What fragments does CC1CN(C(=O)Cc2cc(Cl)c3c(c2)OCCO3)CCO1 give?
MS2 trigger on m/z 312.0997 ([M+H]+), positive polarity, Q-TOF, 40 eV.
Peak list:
peakList = [(84.0807, 8, "C5H10N+"), (91.0550, 4, "C7H7+"), (102.0917, 38, "C5H12NO+"), (155.0264, 8, "C8H8ClO+"), (157.0054, 6, "C7H6ClO2+"), (165.0102, 4, "C9H6ClO+"), (183.0210, 100, "C9H8ClO2+"), (198.0668, 4, "C10H13ClNO+"), (228.0235, 2)]
